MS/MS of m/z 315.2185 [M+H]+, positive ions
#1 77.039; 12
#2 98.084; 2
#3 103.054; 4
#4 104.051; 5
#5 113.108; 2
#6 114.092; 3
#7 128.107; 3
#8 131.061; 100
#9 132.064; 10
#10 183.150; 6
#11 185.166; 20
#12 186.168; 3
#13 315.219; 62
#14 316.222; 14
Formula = C18H26N4O
Diagnostic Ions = 77.039 = phenyl
Smiles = CC1CN(C2CCOCC2)CCN1Cc1ccc2cn[nH]c2c1
Instrument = Bruker timsTOF Pro 2
Collision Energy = 20/40/60 eV combined
Ccs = 183.7
